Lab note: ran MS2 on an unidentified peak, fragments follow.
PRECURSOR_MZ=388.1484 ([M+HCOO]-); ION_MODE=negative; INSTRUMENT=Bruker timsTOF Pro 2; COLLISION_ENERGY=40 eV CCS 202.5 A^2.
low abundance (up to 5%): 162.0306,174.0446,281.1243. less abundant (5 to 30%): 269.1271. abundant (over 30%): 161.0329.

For [M+HCOO]- the neutral molecule weighs 388.1484 - 44.9982 = 343.1502.
Taking C16H20F3N3O2 from the 49 candidates at 10 ppm (-1.6 ppm error, RDBE 7).
Peak-by-peak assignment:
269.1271 C14H16F3N2-, loss of C3H5NO4
161.0329 C6H4F3N2-, loss of C11H17NO4
Compound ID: (2R,3S)-2-{1-[2-(trifluoromethyl)pyridin-4-yl]piperidin-4-yl}oxolane-3-carboxamide; molecular formula C16H20F3N3O2; SMILES NC(=O)C1CCOC1C1CCN(c2ccnc(C(F)(F)F)c2)CC1
